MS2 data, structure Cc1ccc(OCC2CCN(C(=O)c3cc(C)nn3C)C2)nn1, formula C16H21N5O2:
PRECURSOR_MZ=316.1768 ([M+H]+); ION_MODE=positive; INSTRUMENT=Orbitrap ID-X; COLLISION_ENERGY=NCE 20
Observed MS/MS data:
strong (>30%): 123.0552 [C6H7N2O+] 141.0657 206.1288 [C11H16N3O+] 316.1767 [C16H22N5O2+]
medium (5-30%): 152.0817 [C7H10N3O+] 176.1182 [C10H14N3+] 177.1023 [C10H13N2O+]
weak (<5%): 220.1082 [C11H14N3O2+]
